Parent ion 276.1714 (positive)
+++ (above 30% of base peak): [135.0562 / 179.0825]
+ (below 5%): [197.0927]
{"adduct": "[M+H]+", "neutral_mass": "275.1634", "candidate_formulas": "C8H21N9S (+0.2 ppm), C12H22FN3O3 (-1.4 ppm), C15H21N3O2 (+2.7 ppm), C14H26ClNO2 (-3.9 ppm), C10H22ClN7 (+5.8 ppm); 9 CHNOPSFCl formulas within 10 ppm", "formula": "C15H21N3O2", "fragments": "179.0825 C9H11N2O2+, 135.0562 C7H7N2O+", "groups": "amide; pyrazole", "smiles": "CC1=CCN(C(=O)c2n[nH]c3c2CC(C)OC3C)CC1", "instrument": "Bruker timsTOF Pro 2", "collision_energy": "40 eV", "ccs": "165.9"}
